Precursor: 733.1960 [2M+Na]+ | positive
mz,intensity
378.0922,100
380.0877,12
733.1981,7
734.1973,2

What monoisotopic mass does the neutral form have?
355.1024
Top-ranked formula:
C15H21N3O3S2
Instrument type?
Bruker timsTOF Pro 2
CE:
20 eV
CCS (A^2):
254.8
